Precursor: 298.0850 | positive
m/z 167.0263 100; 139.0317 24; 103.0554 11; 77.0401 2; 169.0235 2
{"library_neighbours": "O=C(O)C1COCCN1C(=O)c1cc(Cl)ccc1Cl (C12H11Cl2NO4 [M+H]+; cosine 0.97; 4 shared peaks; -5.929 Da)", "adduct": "[M+H]+", "neutral_mass": "297.0768", "formula": "C14H16ClNO4", "smiles": "Cc1cc(Cl)c(C(=O)N2CCOC(C(=O)O)C2)cc1C", "instrument": "Bruker timsTOF Pro 2", "collision_energy": "40 eV", "ccs": "163.4"}
